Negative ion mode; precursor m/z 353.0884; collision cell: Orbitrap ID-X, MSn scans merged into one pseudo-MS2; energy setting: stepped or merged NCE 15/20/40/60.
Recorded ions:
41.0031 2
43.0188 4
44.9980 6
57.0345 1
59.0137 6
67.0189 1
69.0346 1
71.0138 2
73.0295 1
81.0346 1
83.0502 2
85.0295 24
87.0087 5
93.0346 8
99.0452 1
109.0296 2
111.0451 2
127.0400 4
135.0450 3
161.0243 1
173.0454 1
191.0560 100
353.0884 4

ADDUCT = [M-H]-
NEUTRAL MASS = 354.0951
FORMULA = C16H18O9
DIAGNOSTIC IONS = 191.0560 = quinate, 59.0137 = acetate or sugar cross-ring ion
RDBE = 8
NP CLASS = Shikimates and Phenylpropanoids; Phenylpropanoids (C6-C3)
NAME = 1-Caffeoylquinic acid
SMILES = O=C(C=Cc1ccc(O)c(O)c1)OC1(C(=O)O)CC(O)C(O)C(O)C1
REPORTED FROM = Morus alba, Cynara cardunculus and others
